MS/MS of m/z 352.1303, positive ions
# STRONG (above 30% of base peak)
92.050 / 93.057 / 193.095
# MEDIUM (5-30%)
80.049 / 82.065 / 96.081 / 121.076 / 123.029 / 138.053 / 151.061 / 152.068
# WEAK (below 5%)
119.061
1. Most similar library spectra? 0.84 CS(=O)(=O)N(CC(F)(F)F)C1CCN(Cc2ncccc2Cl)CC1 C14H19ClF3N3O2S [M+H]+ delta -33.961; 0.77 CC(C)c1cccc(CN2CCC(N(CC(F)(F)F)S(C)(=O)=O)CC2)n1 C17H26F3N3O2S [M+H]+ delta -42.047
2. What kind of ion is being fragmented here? [M+H]+
3. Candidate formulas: C14H20F3N3O2S (+0.5 ppm), C12H23ClN5O3P (+0.9 ppm), C11H21F4N3O3S (-2.7 ppm), C14H26ClN3OS2 (+7.0 ppm), C12H22N3O7P (+9.9 ppm); 77 CHNOPSFCl formulas within 10 ppm
4. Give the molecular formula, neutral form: C14H20F3N3O2S
5. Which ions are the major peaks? 193.095 C8H12F3N2+, 93.057 C6H7N+, 92.050 C6H6N+
6. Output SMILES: CS(=O)(=O)N(CC(F)(F)F)C1CCN(Cc2ccccn2)CC1
7. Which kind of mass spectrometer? Bruker timsTOF Pro 2
8. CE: 60 eV
9. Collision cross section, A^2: 174.6
